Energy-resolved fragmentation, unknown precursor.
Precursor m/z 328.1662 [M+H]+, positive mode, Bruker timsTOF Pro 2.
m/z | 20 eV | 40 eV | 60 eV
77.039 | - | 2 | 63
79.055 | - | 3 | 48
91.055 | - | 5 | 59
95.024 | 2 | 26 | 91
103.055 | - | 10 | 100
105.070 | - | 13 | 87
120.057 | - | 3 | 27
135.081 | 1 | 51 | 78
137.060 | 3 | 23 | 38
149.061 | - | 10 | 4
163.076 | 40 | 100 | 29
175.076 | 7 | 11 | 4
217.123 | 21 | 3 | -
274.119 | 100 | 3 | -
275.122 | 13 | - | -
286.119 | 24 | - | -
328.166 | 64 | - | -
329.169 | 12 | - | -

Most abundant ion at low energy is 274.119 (C14H16N3O3+); at high energy it is 103.055 (C8H7+).
{"fragments": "286.119 C15H16N3O3+; 274.119 C14H16N3O3+; 175.076 C11H11O2+; 163.076 C10H11O2+; 137.060 C8H9O2+; 135.081 C9H11O+; 120.057 C6H6N3+; 105.070 C8H9+", "formula": "C18H21N3O3", "smiles": "COc1ccc2c(c1)OCC(NC(=O)c1ccnn1C1CCC1)C2", "name": "1-cyclobutyl-N-(7-methoxy-3,4-dihydro-2H-1-benzopyran-3-yl)-1H-pyrazole-5-carboxamide"}
